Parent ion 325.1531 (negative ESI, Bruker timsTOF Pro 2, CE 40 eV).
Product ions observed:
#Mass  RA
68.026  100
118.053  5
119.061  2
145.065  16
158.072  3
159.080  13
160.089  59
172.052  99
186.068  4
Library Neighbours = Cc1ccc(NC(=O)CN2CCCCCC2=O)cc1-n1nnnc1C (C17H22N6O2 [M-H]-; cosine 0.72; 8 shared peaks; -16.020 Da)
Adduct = [M-H]-
Candidate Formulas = C15H18N8O (+0.1 ppm), C14H23ClN6O (-5.6 ppm), C15H26F3O2P (-5.7 ppm), C17H24F2N2S (-7.5 ppm), C11H24ClFN6O2 (-9.1 ppm); 37 CHNOPSFCl formulas within 10 ppm
Formula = C15H18N8O
Smiles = Cc1ccc(NC(=O)CCCn2cncn2)cc1-n1nnnc1C
